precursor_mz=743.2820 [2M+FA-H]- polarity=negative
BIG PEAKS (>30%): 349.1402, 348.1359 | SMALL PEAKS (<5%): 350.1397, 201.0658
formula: C20H19N3O3
name: 2-oxo-N-[4-(2-oxopyrrolidin-1-yl)phenyl]-1,2,3,4-tetrahydroquinoline-6-carboxamide
smiles: O=C1CCc2cc(C(=O)Nc3ccc(N4CCCC4=O)cc3)ccc2N1
instrument: Bruker timsTOF Pro 2
collision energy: 60 eV
ccs: 260.2
